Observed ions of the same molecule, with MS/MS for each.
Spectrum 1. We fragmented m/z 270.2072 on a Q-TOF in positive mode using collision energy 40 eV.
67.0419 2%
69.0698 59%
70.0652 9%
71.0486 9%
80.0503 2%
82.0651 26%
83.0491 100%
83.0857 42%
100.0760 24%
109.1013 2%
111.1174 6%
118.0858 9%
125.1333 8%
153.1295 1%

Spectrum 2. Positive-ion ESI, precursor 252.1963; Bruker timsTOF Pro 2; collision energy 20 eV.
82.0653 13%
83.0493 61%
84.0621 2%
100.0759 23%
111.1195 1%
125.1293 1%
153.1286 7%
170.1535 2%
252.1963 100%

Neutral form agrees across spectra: 269.1999 from 270.2072 as [M+H]+, 269.1996 from 252.1963 as [M+H-H2O]+.
1. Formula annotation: C15H27NO3
2. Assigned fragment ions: from the [M+H-H2O]+ precursor, 153.1286 C10H17O+, 100.0759 C5H10NO+, 83.0493 C5H7O+, 82.0653 C5H8N+
3. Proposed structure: CC1(C)CCCC(CC(=O)NCC2(O)CCOC2)C1
